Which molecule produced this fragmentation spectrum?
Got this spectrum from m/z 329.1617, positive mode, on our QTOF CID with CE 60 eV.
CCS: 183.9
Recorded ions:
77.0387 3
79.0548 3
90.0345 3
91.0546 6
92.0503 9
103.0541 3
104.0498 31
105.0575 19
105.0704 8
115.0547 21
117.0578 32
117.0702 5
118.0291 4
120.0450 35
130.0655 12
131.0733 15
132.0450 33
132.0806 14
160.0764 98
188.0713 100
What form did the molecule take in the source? [M+H]+. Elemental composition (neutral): C17H20N4O3. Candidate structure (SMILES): Cc1noc(C(C)(C)NC(=O)c2ccc(N3CCCC3=O)cc2)n1. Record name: N-[2-(3-methyl-1,2,4-oxadiazol-5-yl)propan-2-yl]-4-(2-oxopyrrolidin-1-yl)benzamide.
